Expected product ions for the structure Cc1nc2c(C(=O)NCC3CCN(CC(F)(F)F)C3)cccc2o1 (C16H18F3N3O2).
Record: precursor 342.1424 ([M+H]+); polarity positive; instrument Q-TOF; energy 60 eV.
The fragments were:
77.0391 = 3 (C6H5+), 91.0184 = 26, 104.0502 = 10, 106.0292 = 20 (C6H4NO+), 110.0218 = 3 (C3H3F3N+), 132.0449 = 100 (C8H6NO+), 146.0604 = 3, 160.0398 = 72 (C9H6NO2+)
